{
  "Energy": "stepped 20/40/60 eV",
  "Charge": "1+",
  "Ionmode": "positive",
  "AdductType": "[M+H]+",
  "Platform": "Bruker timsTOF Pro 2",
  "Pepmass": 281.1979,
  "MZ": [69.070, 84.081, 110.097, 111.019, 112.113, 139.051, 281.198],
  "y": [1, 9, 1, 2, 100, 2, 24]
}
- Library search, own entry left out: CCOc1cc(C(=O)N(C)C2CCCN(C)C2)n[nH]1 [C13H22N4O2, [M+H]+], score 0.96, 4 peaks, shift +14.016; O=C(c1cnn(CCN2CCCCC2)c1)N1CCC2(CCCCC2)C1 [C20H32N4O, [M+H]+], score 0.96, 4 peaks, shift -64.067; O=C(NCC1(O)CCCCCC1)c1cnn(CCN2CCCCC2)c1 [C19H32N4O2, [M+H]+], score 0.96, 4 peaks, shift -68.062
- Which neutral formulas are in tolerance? C14H24N4O2 (+2.5 ppm), C12H29N2O3P (-3.4 ppm), C13H29ClN2O2 (-4.0 ppm); 7 CHNOPSFCl formulas within 10 ppm
- MolecularFormula: C14H24N4O2
- Functional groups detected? amide; tertiary amine; piperidine; pyrazole
- Candidate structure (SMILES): CCOc1cc(C(=O)N(C)C2CCN(CC)CC2)n[nH]1
